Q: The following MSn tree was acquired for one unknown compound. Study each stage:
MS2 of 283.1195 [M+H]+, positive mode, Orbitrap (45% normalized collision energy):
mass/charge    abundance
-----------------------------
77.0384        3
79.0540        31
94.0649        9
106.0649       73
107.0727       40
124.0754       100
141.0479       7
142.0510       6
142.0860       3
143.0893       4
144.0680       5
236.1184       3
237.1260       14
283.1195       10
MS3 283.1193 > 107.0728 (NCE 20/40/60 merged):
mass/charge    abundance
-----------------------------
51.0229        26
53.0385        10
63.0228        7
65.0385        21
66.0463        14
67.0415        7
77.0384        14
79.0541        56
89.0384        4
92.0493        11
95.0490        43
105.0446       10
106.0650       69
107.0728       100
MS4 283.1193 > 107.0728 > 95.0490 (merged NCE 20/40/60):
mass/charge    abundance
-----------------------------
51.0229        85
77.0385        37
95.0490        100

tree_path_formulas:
C15H15N4O2+ -(C8H6N3O2)-> C7H9N+
1. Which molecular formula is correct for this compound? C15H14N4O2
2. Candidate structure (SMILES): Cc1cccc(Cn2nc(C)c3c([N+](=O)[O-])cccc32)n1
